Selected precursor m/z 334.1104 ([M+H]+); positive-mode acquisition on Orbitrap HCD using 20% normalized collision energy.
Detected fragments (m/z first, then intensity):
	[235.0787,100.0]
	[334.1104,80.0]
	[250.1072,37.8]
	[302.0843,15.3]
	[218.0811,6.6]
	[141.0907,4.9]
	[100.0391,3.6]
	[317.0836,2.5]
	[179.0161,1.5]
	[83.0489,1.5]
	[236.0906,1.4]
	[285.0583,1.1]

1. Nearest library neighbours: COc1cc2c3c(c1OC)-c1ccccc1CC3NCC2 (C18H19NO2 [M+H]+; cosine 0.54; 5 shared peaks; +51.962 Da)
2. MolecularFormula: C17H19NO4S
3. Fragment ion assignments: 302.0843 C16H16NO3S+; 250.1072 C13H16NO4+; 235.0787 C13H15O2S+; 218.0811 C12H12NO3+; 141.0907 C8H13O2+
4. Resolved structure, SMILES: COC(=O)C1=C(N)OC2=C(C(=O)CC(C)(C)C2)C1c1cccs1
5. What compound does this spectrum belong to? methyl 2-amino-7,7-dimethyl-5-oxo-4-(thiophen-2-yl)-5,6,7,8-tetrahydro-4H-chromene-3-carboxylate
